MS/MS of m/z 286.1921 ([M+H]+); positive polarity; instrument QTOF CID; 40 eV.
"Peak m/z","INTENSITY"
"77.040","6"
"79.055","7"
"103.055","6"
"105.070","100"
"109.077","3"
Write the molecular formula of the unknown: C17H23N3O
What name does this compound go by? 3-{3,5-dimethyl-1-[(4-methylphenyl)methyl]-1H-pyrazol-4-yl}-N-methylpropanamide
Inferred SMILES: CNC(=O)CCc1c(C)nn(Cc2ccc(C)cc2)c1C
